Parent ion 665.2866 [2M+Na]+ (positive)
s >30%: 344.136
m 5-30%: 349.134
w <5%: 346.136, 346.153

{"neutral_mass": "321.1477", "formula": "C19H19N3O2", "fragments": "344.136 C19H19N3NaO2+", "instrument": "Bruker timsTOF Pro 2", "collision_energy": "40 eV", "ccs": "249.7"}
